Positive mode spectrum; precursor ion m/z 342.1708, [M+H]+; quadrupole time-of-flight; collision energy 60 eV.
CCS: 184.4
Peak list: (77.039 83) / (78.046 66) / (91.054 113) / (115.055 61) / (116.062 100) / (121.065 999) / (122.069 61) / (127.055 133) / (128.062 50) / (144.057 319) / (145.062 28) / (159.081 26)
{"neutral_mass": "341.1627", "precursor_ion": "C20H24NO4+", "diagnostic_ions": "121.065 = methoxybenzyl, 91.054 = benzyl/tropylium, 77.039 = phenyl", "formula": "C20H23NO4", "rdbe": "10", "groups": "amide; alcohol; methoxy; benzene ring; pyrrolidine", "name": "1-[4-hydroxy-2-(3-methoxyphenyl)pyrrolidin-1-yl]-2-(4-methoxyphenyl)ethan-1-one", "smiles": "COc1ccc(CC(=O)N2CC(O)CC2c2cccc(OC)c2)cc1"}
